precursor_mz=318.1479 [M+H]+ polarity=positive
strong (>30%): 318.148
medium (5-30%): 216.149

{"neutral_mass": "317.1407", "candidate_formulas": "C16H20ClN5 (-0.3 ppm), C21H19NO2 (-3.0 ppm), C15H24ClNO4 (+3.9 ppm), C10H24FN3O5S (-4.6 ppm); 20 CHNOPSFCl formulas within 5 ppm", "formula": "C16H20ClN5", "fragments": "216.149 C13H18N3+", "rdbe": "9", "smiles": "Cc1ncnc(N2C3CCC2CC(n2cc(Cl)cn2)C3)c1C", "instrument": "Orbitrap ID-X", "collision_energy": "NCE 20%"}
